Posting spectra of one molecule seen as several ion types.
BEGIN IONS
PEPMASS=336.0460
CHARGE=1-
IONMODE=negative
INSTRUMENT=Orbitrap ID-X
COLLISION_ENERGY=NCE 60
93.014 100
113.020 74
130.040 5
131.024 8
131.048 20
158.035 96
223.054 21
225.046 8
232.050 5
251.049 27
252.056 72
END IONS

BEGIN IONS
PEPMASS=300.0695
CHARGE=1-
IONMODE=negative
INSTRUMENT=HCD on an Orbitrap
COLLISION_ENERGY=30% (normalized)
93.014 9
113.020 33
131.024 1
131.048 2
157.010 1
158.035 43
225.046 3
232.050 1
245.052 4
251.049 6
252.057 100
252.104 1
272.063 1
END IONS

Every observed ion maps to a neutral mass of 301.0766 from 336.0460 as [M+Cl]-; 301.0768 from 300.0695 as [M-H]-.
{"formula": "C14H9F2N5O", "fragments": "from the [M+Cl]- precursor, 130.040 C7H4N3-; 113.020 C6H3F2-; 93.014 C6H2F-", "smiles": "O=C(Nc1ccc(-n2cnnn2)cc1)c1ccc(F)cc1F"}
